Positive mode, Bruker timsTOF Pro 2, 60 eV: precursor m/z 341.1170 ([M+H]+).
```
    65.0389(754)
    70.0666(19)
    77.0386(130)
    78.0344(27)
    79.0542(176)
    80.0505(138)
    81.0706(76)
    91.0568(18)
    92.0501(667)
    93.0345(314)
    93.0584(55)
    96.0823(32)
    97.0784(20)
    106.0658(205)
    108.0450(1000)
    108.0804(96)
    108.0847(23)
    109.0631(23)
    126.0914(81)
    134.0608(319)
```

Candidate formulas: C14H26FO2PS2 (+0.4 ppm), C14H18FN4O3P (-1.0 ppm), C15H20N2O5S (+1.3 ppm), C12H21FN2O6S (-2.1 ppm), C18H22ClFOS (+9.8 ppm); 83 CHNOPSFCl formulas within 10 ppm
Formula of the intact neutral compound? C15H20N2O5S
Annotated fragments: 108.0450 C6H6NO+; 92.0501 C6H6N+; 65.0389 C5H5+
Notes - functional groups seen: carboxylic acid; amide; sulfonamide; benzene ring; pyrrolidine
Structure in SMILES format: CC(=O)Nc1ccc(S(=O)(=O)N2CCCC2CCC(=O)O)cc1
